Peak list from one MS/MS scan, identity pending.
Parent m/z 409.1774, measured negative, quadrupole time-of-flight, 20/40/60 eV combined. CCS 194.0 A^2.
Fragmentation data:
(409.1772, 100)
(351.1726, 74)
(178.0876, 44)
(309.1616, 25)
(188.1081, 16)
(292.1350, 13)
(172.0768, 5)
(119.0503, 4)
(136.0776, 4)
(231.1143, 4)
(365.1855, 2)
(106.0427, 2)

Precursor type [M-H]-; M(neutral) = 409.1774 + 1.0073 = 410.1847 Da.
124 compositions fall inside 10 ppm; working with C23H26N2O5 (+1.2 ppm; RDBE 12).
Interpreting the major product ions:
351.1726 C21H23N2O3-, loss of C2H2O2
309.1616 C19H21N2O2-, loss of C4H4O3
292.1350 C19H18NO2-, loss of C4H7NO3
188.1081 C12H14NO-, loss of C11H11NO4
178.0876 C10H12NO2-, loss of C13H13NO3
Confirmed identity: 2-(4-{2-[2-(2-acetyl-1,2,3,4-tetrahydroisoquinolin-1-yl)acetamido]ethyl}phenoxy)acetic acid, C23H26N2O5, CC(=O)N1CCc2ccccc2C1CC(=O)NCCc1ccc(OCC(=O)O)cc1
